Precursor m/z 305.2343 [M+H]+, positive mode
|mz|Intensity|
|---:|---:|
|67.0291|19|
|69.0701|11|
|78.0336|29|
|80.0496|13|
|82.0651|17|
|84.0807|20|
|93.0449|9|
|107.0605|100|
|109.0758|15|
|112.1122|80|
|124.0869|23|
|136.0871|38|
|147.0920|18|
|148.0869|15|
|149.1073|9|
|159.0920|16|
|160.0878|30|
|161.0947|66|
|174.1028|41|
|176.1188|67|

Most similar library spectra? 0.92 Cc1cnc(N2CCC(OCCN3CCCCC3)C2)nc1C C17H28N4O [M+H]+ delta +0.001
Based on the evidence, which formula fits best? C17H28N4O
Title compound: 4,6-dimethyl-2-{3-[2-(piperidin-1-yl)ethoxy]pyrrolidin-1-yl}pyrimidine
Which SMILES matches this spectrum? Cc1cc(C)nc(N2CCC(OCCN3CCCCC3)C2)n1
Which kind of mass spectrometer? Bruker timsTOF Pro 2
Energy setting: 60 eV
CCS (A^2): 168.6
